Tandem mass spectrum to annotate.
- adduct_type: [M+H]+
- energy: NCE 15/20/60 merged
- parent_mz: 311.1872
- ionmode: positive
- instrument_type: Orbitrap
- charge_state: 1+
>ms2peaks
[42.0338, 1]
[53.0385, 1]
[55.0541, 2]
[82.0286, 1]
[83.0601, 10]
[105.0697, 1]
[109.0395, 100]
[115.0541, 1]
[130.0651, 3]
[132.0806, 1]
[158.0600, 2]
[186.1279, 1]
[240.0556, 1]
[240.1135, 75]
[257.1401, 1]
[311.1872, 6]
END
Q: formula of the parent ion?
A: C18H23N4O+
Q: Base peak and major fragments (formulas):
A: 240.1135 C14H14N3O+; 109.0395 C5H5N2O+; 83.0601 C4H7N2+
Q: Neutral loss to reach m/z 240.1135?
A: C4H9N
Q: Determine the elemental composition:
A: C18H22N4O
Q: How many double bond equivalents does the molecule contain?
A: 10
Q: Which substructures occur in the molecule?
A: amide; secondary amine; benzene ring; pyrazole
Q: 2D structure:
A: c1cc(C2CC2NCC2CC2)ccc1NC(=O)c1cnn(C)c1
